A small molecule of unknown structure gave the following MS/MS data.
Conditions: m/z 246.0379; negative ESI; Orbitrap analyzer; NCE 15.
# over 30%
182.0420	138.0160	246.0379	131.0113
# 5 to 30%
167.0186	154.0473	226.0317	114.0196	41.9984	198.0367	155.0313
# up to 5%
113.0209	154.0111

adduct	[M-H]-
neutral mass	247.0456
precursor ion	C10H7F3NO3-
fragments	226.0317 C10H6F2NO3-, 182.0420 C9H6F2NO-, 167.0186 C8H3F2NO-, 154.0473 C8H6F2N-, 138.0160 C7H2F2N-, 131.0113 C6H2F3-, 114.0196 C4H4NO3-, 41.9984 CNO-
neutral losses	FH (hydrogen fluoride) to 226.0317
diagnostic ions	41.9984 = cyanate
formula	C10H8F3NO3
rdbe	6
groups	carboxylic acid; amide; benzene ring; aryl fluoride
smiles	CC(NC(=O)c1ccc(F)c(F)c1F)C(=O)O
